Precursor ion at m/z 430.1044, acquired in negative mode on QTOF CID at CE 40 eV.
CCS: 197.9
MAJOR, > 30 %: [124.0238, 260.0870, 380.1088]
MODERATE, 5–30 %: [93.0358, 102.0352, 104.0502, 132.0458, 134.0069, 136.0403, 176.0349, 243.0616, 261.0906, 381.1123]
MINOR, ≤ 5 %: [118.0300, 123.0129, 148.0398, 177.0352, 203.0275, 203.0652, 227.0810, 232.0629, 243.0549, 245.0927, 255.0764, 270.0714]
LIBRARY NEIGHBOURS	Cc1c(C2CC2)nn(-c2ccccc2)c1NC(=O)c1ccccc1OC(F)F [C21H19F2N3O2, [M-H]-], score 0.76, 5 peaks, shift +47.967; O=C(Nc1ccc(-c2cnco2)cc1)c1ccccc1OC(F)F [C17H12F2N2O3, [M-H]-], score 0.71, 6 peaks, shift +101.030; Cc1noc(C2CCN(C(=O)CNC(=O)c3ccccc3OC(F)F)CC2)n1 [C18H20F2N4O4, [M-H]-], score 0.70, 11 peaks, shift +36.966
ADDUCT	[M-H]-
FORMULA	C21H19F2N3O3S
SMILES	O=C(NCC(=O)N1CCCC1c1nc2ccccc2s1)c1ccccc1OC(F)F
